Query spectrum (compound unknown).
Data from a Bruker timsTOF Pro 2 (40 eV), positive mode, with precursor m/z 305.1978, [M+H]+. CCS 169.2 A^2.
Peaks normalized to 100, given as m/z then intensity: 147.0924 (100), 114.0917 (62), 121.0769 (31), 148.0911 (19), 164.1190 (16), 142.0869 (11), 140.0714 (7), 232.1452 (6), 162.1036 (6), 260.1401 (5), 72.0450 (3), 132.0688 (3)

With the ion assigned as [M+H]+, the free molecule has mass 305.1978 - 1.0073 = 304.1905.
Entry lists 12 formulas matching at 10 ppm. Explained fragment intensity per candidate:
C9H24N10S -0.3 ppm, 33%
C13H25FN4O3 -1.8 ppm, 40%
C16H24N4O2 +2.0 ppm, 93%
C9H21FN10O +7.0 ppm, 47%
C13H28N4O2S -9.1 ppm, 38%
The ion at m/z 142.0869 discriminates the candidates: C16H24N4O2 gives C7H12NO2+, while C9H21FN10O offers no subformula.
Fragment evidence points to C16H24N4O2; deviation +2.0 ppm, 7 rings plus double bonds.
Observed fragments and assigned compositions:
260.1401 C14H18N3O2+, loss of dimethylamine or ethylamine (C2H7N)
232.1452 C13H18N3O+, loss of C3H7NO
164.1190 C9H14N3+, loss of C7H11NO2
162.1036 C9H12N3+, loss of C7H13NO2
147.0924 C9H11N2+, loss of C7H14N2O2
142.0869 C7H12NO2+, loss of C9H13N3
140.0714 C7H10NO2+, loss of C9H15N3
121.0769 C7H9N2+, loss of C9H16N2O2
114.0917 C6H12NO+, loss of C10H13N3O
The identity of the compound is CCNC(=O)CCCC(=O)N1CCN(c2ccccn2)CC1, formula C16H24N4O2.
